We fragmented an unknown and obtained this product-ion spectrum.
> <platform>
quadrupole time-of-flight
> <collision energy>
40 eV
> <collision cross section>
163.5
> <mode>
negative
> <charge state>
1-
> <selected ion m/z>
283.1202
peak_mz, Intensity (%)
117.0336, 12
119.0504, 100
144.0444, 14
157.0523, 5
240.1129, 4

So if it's [M-H]-, the molecule itself is 283.1202 + 1.0073 = 284.1275 Da.
27 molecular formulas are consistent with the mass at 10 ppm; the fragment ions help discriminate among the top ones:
C15H16N4O2 +0.5 ppm, 100%
C14H20O6 +5.2 ppm, 97%
C8H13FN10O +6.0 ppm, 100%
C11H12N10 +10.0 ppm, 97%
Tied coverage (C15H16N4O2 / C8H13FN10O). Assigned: C15H16N4O2 | +0.5 ppm | RDBE 10
Consistent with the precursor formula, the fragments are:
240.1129 C14H14N3O-, loss of isocyanic acid (CHNO)
157.0523 C8H5N4-, loss of C7H10O2
144.0444 C9H6NO-, loss of C6H9N3O
119.0504 C8H7O-, loss of C7H8N4O
117.0336 C8H5O-, loss of C7H10N4O
Bond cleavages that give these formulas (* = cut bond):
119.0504 *C1Cc2ccccc2O1
117.0336 *C1Cc2ccccc2O1
Answer: N-({5H,6H,7H-pyrrolo[2,1-c][1,2,4]triazol-3-yl}methyl)-2,3-dihydro-1-benzofuran-2-carboxamide; C15H16N4O2; O=C(NCc1nnc2n1CCC2)C1Cc2ccccc2O1
